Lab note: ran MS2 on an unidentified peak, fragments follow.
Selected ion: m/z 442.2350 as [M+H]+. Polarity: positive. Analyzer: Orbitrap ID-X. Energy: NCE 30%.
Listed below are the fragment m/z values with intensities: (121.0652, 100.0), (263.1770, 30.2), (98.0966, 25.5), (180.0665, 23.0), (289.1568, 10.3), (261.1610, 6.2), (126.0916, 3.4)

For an [M+H]+ ion, the uncharged species has mass 442.2350 - 1.0073 = 441.2277 Da.
5 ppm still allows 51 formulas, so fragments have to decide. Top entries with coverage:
C21H32FN3O6 +0.5 ppm, 100%
C22H36NO6P -0.7 ppm, 100%
C14H32FN9O4S -1.1 ppm, 100%
C17H31N9O3S +1.5 ppm, 100%
C24H31N3O5 +3.1 ppm, 100%
Tie-break: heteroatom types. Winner C24H31N3O5 (+3.1 ppm, RDBE 11); runner-up C21H32FN3O6 needs more element kinds.
Formulas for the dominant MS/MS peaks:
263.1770 C15H23N2O2+, loss of C9H9NO3
261.1610 C15H21N2O2+, loss of C9H11NO3
180.0665 C9H10NO3+, loss of C15H22N2O2
121.0652 C8H9O+, loss of C16H23N3O4
98.0966 C6H12N+, loss of C18H20N2O5
We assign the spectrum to N1-(3,5-DIMETHOXYPHENYL)-N3-[(3-METHOXYPHENYL)METHYL]-3-METHYLPIPERIDINE-1,3-DICARBOXAMIDE, formula C24H31N3O5, SMILES COc1cccc(CNC(=O)C2(C)CCCN(C(=O)Nc3cc(OC)cc(OC)c3)C2)c1.
Because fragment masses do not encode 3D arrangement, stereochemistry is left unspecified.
